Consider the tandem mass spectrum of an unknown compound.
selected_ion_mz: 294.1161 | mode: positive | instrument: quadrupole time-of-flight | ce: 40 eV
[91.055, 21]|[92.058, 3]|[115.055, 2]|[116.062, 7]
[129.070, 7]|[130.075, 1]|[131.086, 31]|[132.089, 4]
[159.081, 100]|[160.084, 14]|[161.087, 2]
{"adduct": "[M+H]+", "formula": "C15H19NO3S", "smiles": "O=C(c1ccc2c(c1)CCCC2)N1CCS(=O)(=O)CC1"}
